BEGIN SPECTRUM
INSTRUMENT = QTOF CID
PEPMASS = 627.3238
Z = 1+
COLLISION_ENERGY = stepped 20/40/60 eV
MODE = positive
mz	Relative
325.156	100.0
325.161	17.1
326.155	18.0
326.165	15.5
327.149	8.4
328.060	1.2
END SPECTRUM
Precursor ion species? [2M+Na]+
Write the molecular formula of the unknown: C14H26N2O3S
Determine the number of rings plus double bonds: 3
